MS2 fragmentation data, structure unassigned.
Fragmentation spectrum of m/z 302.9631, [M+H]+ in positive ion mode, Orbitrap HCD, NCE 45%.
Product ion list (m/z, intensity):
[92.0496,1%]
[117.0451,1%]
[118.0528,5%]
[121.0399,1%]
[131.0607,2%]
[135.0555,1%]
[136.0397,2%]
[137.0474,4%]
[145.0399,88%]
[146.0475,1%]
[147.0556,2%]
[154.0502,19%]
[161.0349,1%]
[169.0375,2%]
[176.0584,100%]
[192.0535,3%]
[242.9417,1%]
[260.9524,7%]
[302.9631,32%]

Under [M+H]+, neutral M equals 302.9631 - 1.0073 = 301.9558 Da.
Allowing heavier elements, C9H7IN2O2 fits at +2.0 ppm (RDBE 7).
The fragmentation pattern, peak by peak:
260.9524 C7H6IN2O+, loss of C2H2O
176.0584 C9H8N2O2+, loss of an iodine radical (I)
145.0399 C8H5N2O+, loss of CH3IO
118.0528 C7H6N2+, loss of C2H2IO2
Observed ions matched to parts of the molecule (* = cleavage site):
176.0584 *c1cnc2ccc(C(=O)OC)cn12
145.0399 *C(=O)c1ccc2ncc(*)n2c1
118.0528 *c1ccc2ncc(*)n2c1
Record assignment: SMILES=COC(=O)c1ccc2ncc(I)n2c1; formula=C9H7IN2O2
